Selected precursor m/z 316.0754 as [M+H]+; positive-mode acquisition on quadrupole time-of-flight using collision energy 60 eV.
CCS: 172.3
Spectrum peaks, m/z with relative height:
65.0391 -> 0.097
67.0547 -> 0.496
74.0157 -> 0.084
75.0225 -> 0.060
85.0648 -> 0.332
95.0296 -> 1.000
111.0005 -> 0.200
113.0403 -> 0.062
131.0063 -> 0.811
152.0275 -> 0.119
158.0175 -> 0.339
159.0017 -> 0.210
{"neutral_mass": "315.0674", "precursor_ion": "C14H16ClFNO4+", "fragments": "131.0063 C6H5ClF+, 95.0296 C6H4F+, 67.0547 C5H7+", "formula": "C14H15ClFNO4", "rdbe": "7", "groups": "carboxylic acid; amide; benzene ring; aryl fluoride; aryl chloride", "smiles": "O=C(NC(C(=O)O)c1ccc(Cl)c(F)c1)C1CCOCC1"}
